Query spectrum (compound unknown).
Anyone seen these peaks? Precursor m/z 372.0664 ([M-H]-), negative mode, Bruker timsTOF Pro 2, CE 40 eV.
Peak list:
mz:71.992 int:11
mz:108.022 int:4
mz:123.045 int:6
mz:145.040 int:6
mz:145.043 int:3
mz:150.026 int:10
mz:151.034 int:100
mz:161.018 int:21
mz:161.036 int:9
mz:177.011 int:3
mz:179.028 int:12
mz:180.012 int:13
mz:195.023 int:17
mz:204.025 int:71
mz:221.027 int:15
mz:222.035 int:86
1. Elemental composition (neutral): C17H15N3O5S
2. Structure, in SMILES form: c1c(OC)ccc(C(=O)Nc2nc(-c3cc(C(N)=O)oc3C)cs2)c1O
3. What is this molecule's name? 4-[2-(2-hydroxy-4-methoxybenzamido)-1,3-thiazol-4-yl]-5-methylfuran-2-carboxamide
